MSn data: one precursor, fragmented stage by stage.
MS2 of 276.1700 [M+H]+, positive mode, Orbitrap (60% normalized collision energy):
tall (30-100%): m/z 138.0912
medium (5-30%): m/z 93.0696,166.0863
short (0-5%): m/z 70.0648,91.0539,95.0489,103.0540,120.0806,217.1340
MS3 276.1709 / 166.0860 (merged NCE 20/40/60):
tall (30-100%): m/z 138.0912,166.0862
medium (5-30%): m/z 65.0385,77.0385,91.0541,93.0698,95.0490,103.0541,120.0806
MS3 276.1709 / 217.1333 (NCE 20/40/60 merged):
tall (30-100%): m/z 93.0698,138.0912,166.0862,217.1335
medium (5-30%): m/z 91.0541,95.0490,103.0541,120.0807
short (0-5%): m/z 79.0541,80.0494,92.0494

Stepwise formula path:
C15H22N3O2+, minus C2H5NO gives C13H17N2O+
From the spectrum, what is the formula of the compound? C15H21N3O2
Molecular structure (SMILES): C(=O)(c1ccc(C(C)C)cn1)N1CCCC1C(=O)NC
